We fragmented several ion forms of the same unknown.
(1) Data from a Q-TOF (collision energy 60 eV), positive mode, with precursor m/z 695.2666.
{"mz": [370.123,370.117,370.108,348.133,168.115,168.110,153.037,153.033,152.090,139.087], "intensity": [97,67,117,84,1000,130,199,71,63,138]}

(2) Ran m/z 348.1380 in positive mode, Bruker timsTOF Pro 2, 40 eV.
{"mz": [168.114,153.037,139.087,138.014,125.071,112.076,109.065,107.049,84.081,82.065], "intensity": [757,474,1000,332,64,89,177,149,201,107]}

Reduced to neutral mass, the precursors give 347.1297 from 695.2666 as [2M+H]+; 347.1307 from 348.1380 as [M+H]+.
formula: C17H21N3O3S
fragments: from the [2M+H]+ precursor, 139.087 C7H11N2O+
smiles: c1(C2CCCN(C(=O)CSc3cccc(OC)c3)C2)nc(C)no1
